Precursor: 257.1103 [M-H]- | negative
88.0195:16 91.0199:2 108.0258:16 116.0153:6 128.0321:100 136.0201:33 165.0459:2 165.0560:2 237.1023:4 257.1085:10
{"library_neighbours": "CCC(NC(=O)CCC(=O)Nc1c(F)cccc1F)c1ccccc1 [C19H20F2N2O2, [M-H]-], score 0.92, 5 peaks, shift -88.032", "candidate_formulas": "C17H19Cl (+0.2 ppm), C12H16F2N2O2 (-1.6 ppm), C15H15FN2O (+2.8 ppm), C13H20FO2P (-3.6 ppm), C11H21ClF2O2 (-8.7 ppm); 15 CHNOPSFCl formulas within 10 ppm", "formula": "C12H16F2N2O2", "fragments": "237.1023 C12H14FN2O2-, 136.0201 C7H3FNO-, 128.0321 C6H4F2N-, 108.0258 C6H3FN-, 88.0195 C6H2N-", "smiles": "CC(C)(CO)NCC(=O)Nc1ccc(F)cc1F", "name": "N-(2,4-difluorophenyl)-2-[(1-hydroxy-2-methylpropan-2-yl)amino]acetamide", "instrument": "Bruker timsTOF Pro 2", "collision_energy": "20/40/60 eV combined", "ccs": "156.6"}
